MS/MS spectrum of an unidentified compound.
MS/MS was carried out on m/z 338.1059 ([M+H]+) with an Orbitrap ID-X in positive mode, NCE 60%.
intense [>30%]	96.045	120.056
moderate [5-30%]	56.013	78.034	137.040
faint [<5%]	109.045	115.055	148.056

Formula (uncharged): C17H12FN5O2. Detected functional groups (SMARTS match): benzene ring; pyridine; aryl fluoride. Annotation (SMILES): c1(C)ccc(-c2nnc(Cc3nc(-c4ccccn4)no3)o2)cc1F.
